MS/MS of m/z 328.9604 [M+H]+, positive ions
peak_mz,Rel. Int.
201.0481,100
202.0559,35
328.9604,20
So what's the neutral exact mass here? 327.9531. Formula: C11H9IN2S. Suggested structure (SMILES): Cc1ccc(Sc2ncccc2I)nc1. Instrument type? Orbitrap ID-X. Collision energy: 30% (normalized).
